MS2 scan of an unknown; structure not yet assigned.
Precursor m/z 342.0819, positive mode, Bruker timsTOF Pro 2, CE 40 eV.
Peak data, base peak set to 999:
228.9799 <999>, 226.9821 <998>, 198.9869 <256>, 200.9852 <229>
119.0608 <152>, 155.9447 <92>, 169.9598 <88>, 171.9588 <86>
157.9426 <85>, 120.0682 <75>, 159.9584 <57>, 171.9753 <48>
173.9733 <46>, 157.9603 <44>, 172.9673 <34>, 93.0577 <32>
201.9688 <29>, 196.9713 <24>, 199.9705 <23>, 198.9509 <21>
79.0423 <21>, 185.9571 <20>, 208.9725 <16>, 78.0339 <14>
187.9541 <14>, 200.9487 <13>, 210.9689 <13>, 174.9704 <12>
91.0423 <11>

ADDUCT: [M+H]+
PRECURSOR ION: C14H21BrN3O2+
FORMULA: C14H20BrN3O2
GROUPS: amide, pyridine, aryl bromide
SMILES: CC1CN(C(=O)c2cc(Br)cnc2N(C)C)CCCO1
